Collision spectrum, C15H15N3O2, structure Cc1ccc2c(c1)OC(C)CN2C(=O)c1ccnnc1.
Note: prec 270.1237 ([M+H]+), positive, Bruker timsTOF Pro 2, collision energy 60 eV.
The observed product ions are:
strong (>30%): 77.039 [C6H5+] 79.055 [C6H7+] 80.038 [C4H4N2+] 91.055 [C7H7+] 107.050 [C7H7O+] 115.055 [C9H7+] 118.065 [C8H8N+] 130.066 [C9H8N+] 134.061 [C8H8NO+] 146.061 [C9H8NO+]
medium (5-30%): 103.055 [C8H7+] 147.068 [C9H9NO+]
Ion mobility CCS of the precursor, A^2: 165.6
